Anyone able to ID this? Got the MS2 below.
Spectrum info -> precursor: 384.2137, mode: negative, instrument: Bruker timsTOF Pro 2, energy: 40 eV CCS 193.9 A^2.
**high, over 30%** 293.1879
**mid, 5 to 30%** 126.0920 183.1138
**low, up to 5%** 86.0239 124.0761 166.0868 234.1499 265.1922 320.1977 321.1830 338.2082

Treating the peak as [M+HCOO]- leaves a neutral of 384.2137 - 44.9982 = 339.2155 Da.
The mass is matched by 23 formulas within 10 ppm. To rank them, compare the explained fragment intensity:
C17H29N3O4 -0.9 ppm, 100%
C18H25N7 -4.9 ppm, 100%
C15H26FN7O -8.2 ppm, 100%
Product-ion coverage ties C17H29N3O4 with C18H25N7; formula assigned as C17H29N3O4 (-0.9 ppm, RDBE 5).
Explaining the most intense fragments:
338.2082 C17H28N3O4-, loss of formic acid from the adduct (CH2O2)
293.1879 C16H25N2O3-, loss of C2H5NO3
265.1922 C15H25N2O2-, loss of C3H5NO4
183.1138 C9H15N2O2-, loss of C9H15NO4
166.0868 C9H12NO2-, loss of C9H18N2O4
126.0920 C7H12NO-, loss of C11H18N2O5
Structural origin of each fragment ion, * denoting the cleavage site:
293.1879 *C(O)CNC(=O)C1CCC(NC(=O)CC2CCCC2)CC1
265.1922 *CNC(=O)C1CCC(NC(=O)CC2CCCC2)CC1
166.0868 *CC(=O)NC1CCC(C(*)=O)CC1
126.0920 *NC(=O)CC1CCCC1
In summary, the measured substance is NC(=O)C(O)CNC(=O)C1CCC(NC(=O)CC2CCCC2)CC1, of composition C17H29N3O4.
